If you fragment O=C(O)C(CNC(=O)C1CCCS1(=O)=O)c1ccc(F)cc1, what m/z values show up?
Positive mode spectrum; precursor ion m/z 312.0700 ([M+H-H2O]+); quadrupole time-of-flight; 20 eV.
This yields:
121.0450 14 C8H6F+, 138.0719 100 C8H9FN+, 147.0119 15, 149.0411 5, 284.0748 76 C13H15FNO3S+, 286.0677 2
